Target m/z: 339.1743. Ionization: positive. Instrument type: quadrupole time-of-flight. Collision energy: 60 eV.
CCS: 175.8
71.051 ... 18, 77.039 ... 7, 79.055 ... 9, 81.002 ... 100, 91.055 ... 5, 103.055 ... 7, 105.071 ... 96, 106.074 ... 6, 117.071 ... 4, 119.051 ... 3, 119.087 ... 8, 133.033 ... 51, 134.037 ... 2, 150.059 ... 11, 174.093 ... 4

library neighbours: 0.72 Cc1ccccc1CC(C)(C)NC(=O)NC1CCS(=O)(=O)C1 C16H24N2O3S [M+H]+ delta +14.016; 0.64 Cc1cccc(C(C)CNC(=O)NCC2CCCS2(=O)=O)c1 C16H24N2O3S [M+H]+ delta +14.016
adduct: [M+H]+
formula: C17H26N2O3S
diagnostic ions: 77.039 = phenyl
smiles: Cc1ccc(C(C)(C)CNC(=O)NCC2(S(C)(=O)=O)CC2)cc1
name: 3-[(1-methanesulfonylcyclopropyl)methyl]-1-[2-methyl-2-(4-methylphenyl)propyl]urea
